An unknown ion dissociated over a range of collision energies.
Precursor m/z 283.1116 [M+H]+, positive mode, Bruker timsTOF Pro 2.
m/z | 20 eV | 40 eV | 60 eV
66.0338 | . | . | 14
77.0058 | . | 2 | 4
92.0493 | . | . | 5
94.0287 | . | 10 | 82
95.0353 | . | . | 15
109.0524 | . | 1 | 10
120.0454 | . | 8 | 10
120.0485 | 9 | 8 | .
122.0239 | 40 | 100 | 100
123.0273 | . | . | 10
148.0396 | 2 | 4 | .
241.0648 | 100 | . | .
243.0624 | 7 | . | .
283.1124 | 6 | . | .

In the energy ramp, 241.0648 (C10H13N2O3S+) starts as the base peak and 122.0239 (C6H4NO2+) ends as it.
FRAGMENTS	241.0648 C10H13N2O3S+, 122.0239 C6H4NO2+, 94.0287 C5H4NO+, 66.0338 C4H4N+
FORMULA	C13H18N2O3S
SMILES	CC(C)Oc1ccc(C(=O)N2CCS(=O)CC2)cn1
